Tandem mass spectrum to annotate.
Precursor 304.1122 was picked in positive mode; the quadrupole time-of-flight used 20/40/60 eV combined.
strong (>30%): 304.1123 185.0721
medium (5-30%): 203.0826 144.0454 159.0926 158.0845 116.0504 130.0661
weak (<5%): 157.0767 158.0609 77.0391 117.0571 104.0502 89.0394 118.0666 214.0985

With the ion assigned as [M+H]+, the free molecule has mass 304.1122 - 1.0073 = 303.1049.
Of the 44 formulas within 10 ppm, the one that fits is C15H17N3O2S (+2.6 ppm, RDBE 9).
Consistent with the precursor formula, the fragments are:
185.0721 C11H9N2O+, loss of C4H9NOS
159.0926 C10H11N2+, loss of C5H7NO2S
158.0845 C10H10N2+, loss of C5H8NO2S
157.0767 C10H9N2+, loss of C5H9NO2S
77.0391 C6H5+, loss of C9H13N3O2S; phenyl
Proposed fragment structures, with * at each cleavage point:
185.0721 *C(=O)c1cn(-c2ccccc2)nc1C
159.0926 *c1cn(-c2ccccc2)nc1C
158.0845 *c1cn(-c2ccccc2)nc1C
157.0767 *c1cn(-c2ccccc2)nc1C
All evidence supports C15H17N3O2S with the connectivity Cc1nn(-c2ccccc2)cc1C(=O)N1CCS(=O)CC1.
